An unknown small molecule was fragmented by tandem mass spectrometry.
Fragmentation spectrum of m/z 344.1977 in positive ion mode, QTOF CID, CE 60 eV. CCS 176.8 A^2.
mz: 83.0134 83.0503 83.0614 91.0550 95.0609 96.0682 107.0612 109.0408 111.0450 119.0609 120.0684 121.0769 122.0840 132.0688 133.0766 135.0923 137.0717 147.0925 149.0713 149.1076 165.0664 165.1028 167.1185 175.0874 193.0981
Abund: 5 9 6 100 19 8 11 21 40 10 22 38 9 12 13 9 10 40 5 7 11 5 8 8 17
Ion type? [M+H]+
What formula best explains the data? C19H25N3O3
Compound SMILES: Cn1ccnc1C1OCCCC1C(=O)N(CCO)Cc1ccccc1
Name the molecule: (2R,3R)-N-benzyl-N-(2-hydroxyethyl)-2-(1-methyl-1H-imidazol-2-yl)oxane-3-carboxamide
